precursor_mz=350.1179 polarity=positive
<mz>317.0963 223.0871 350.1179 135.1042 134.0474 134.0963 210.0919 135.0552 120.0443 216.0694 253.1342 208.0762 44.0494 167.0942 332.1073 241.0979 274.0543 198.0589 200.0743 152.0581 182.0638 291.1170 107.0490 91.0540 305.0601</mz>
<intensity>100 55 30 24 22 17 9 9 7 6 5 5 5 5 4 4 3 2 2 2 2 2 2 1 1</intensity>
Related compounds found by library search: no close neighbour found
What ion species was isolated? [M+H]+
Uncharged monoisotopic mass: 349.1096
Candidate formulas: C8H19Cl2F2N9 (-0.7 ppm), C13H17F6NO3 (-1.8 ppm), C16H19N3O4S (+2.9 ppm), C14H21F2N3OS2 (+3.5 ppm); 44 CHNOPSFCl formulas within 5 ppm
Determine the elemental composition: C16H19N3O4S
So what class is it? Benzenesulfonamides
Record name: Resminostat
Which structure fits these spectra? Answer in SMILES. C(c1ccc(S(=O)(=O)n2ccc(C=CC(=O)NO)c2)cc1)N(C)C
Which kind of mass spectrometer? Orbitrap ID-X
Which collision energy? NCE 20%
